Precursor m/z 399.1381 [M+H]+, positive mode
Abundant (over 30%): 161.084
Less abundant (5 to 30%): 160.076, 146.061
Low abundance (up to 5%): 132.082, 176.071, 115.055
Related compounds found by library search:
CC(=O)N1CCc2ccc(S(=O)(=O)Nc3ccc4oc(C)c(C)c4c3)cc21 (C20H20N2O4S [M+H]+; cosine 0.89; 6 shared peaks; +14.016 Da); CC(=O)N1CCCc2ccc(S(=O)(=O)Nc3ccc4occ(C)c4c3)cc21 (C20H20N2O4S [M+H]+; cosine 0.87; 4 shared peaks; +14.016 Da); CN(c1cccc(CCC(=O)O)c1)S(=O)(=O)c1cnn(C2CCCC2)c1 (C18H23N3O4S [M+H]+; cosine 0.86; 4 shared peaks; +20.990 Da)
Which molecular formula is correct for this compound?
C21H22N2O4S
Can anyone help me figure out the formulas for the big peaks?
161.084 C10H11NO+, 160.076 C10H10NO+, 146.061 C9H8NO+
Connectivity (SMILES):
c12ccc(S(=O)(=O)Nc3ccc4oc(C)c(C)c4c3)cc1N(C(C)=O)CCC2
Instrument:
Bruker timsTOF Pro 2
Energy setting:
40 eV
CCS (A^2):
194.7
